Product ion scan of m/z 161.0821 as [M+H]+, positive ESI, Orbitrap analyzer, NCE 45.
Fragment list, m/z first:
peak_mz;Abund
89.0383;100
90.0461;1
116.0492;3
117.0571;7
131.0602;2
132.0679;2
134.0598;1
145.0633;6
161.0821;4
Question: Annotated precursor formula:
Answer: C8H9N4+
Question: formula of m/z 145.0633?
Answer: C8H7N3+
Question: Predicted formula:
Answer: C8H8N4
Question: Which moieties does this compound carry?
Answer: aniline nitrogen; benzene ring
Question: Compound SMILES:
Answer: NNc1nncc2ccccc12
Question: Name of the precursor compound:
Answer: hydralazine
Question: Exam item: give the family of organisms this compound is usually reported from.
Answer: Asteraceae
